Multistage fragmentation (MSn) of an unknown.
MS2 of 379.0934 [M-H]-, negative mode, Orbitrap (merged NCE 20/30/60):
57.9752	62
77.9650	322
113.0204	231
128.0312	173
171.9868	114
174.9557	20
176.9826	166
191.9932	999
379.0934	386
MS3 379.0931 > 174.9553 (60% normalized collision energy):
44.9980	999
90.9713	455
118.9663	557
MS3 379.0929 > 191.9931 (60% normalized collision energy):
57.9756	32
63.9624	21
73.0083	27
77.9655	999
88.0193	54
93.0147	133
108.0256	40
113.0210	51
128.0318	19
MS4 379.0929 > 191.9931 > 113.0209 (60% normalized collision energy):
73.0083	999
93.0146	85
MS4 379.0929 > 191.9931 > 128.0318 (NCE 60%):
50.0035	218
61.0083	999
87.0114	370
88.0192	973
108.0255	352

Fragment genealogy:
C18H17F2N2O3S- -(C12H13NO)-> C6H4F2NO2S- -(HNO2S)-> C6H3F2-
{"formula": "C18H18F2N2O3S", "smiles": "O=C(Nc1ccccc1)C1CCN(S(=O)(=O)c2cccc(F)c2F)CC1", "name": "1-(2,3-difluorobenzenesulfonyl)-N-phenylpiperidine-4-carboxamide"}
